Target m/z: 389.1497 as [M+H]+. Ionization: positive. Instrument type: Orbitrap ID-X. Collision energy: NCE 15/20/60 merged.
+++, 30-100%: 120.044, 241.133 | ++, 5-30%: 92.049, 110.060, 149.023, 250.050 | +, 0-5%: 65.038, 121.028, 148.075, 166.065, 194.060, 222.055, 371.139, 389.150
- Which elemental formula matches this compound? C23H20N2O4
- Annotated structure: c1ccc(C(=O)Nc2cccc(C(=O)N(CC)c3ccccc3)c2)c(C(=O)O)c1
- Known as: 2-({3-[(ETHYLANILINO)CARBONYL]ANILINO}CARBONYL)-BENZOIC ACID
